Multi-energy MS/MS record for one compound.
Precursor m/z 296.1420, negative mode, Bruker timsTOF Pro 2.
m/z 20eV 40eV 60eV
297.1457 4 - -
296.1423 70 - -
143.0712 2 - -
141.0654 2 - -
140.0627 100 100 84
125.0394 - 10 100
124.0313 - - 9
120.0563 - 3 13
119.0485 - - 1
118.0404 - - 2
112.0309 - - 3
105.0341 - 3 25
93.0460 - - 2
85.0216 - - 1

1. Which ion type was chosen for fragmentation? [M-H]-
2. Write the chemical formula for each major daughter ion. 140.0627 C6H7FN3-, 120.0563 C6H6N3-, 105.0341 C7H5O-
3. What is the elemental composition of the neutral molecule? C14H20FN3O3
4. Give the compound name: 3-[(6-ethyl-5-fluoropyrimidin-4-yl)amino]-2-(oxan-4-yl)propanoic acid
5. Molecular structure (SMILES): CCc1ncnc(NCC(C(=O)O)C2CCOCC2)c1F
